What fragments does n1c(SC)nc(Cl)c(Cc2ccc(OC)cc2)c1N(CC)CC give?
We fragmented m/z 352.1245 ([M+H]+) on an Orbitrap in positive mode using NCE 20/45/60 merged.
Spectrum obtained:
• 80.0496 — 6,
• 107.0605 — 11,
• 115.0060 — 10,
• 116.0263 — 7,
• 121.0650 — 27 <C8H9O+>,
• 125.0711 — 9,
• 143.0373 — 11,
• 171.0686 — 7,
• 189.0250 — 36,
• 216.0360 — 64 <C8H11ClN3S+>,
• 244.0671 — 21 <C10H15ClN3S+>,
• 352.1248 — 100 <C17H23ClN3OS+>
